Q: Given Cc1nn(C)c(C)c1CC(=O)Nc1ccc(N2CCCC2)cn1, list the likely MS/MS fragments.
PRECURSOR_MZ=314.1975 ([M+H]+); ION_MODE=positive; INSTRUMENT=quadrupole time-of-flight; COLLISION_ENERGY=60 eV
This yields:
(78.0340,2) <C5H4N+>
(82.0653,4)
(95.0607,12) <C5H7N2+>
(96.0685,9) <C5H8N2+>
(108.0687,2) <C6H8N2+>
(123.0921,100) <C7H11N2+>
(147.0920,6) <C9H11N2+>
(151.0870,4) <C8H11N2O+>
(162.1036,2) <C9H12N3+>
(164.1184,4) <C9H14N3+>
